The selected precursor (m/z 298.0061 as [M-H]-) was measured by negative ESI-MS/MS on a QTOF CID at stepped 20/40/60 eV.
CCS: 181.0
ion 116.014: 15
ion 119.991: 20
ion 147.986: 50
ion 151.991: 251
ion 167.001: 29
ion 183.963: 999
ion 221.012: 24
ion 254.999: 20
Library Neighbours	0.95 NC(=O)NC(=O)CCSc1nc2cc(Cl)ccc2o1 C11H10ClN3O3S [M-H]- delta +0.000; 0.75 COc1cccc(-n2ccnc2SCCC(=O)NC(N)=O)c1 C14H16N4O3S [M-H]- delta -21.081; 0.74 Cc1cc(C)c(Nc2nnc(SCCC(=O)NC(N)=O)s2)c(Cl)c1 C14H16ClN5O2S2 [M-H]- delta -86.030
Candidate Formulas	C11H10ClN3O3S (+0.8 ppm), C10H2FN9S (-1.4 ppm), C11H8Cl2FN5 (-2.3 ppm), C8H11ClFN3O4S (-3.0 ppm), C9H9N5O3S2 (-4.4 ppm); 62 CHNOPSFCl formulas within 10 ppm
Formula	C11H10ClN3O3S
Precursor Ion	C11H9ClN3O3S-
Smiles	NC(=O)NC(=O)CCSc1nc2ccc(Cl)cc2o1
